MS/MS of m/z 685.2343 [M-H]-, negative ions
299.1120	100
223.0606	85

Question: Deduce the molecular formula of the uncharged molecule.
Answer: C31H42O17
Question: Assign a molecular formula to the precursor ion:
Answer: C31H41O17-
Question: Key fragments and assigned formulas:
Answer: 223.0606 C11H11O5-
Question: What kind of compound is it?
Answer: Lipids and lipid-like molecules / Saccharolipids
Question: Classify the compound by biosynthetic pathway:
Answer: Terpenoids / Monoterpenoids
Question: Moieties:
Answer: ester; phenol; alcohol; methoxy; glycoside; benzene ring
Question: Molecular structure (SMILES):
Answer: CC=C1C(OC2OC(CO)C(O)C(O)C2O)OC=C(C(=O)OC)C1CC(=O)OCC1OC(OCCc2ccc(O)cc2)C(O)C(O)C1O
Question: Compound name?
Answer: Nuezhenide
Question: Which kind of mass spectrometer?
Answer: Orbitrap ID-X
Question: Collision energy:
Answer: 20% (normalized)
